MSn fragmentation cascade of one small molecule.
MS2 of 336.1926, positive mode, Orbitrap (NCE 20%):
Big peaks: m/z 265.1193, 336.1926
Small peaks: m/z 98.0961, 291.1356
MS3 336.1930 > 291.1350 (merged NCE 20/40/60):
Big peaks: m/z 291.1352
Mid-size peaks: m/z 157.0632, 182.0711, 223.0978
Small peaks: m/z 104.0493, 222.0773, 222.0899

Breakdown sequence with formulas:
C18H22N7+ -(C2H7N)-> C16H15N6+
ADDUCT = [M+H]+
FORMULA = C18H21N7
SMILES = c1(N2CCN(CC)CC2)nc(Nc2ccccc2)c2nccnc2n1
